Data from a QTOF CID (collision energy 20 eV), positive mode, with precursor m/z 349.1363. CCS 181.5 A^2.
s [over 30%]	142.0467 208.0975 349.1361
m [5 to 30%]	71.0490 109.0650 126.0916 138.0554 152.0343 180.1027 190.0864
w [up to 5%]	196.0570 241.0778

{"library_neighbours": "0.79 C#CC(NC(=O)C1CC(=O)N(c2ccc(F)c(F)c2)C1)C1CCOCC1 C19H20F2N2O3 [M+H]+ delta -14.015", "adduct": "[M+H]+", "formula": "C18H18F2N2O3", "fragments": "208.0975 C11H14NO3+; 196.0570 C10H8F2NO+; 190.0864 C11H12NO2+; 142.0467 C7H6F2N+; 138.0554 C7H8NO2+; 126.0916 C7H12NO+; 109.0650 C7H9O+; 71.0490 C4H7O+", "smiles": "Fc1ccc(N2CC(C(=O)NC(C#C)C3CCCO3)CC2=O)cc1F", "name": "1-(3,4-difluorophenyl)-5-oxo-N-[1-(oxolan-2-yl)prop-2-yn-1-yl]pyrrolidine-3-carboxamide"}
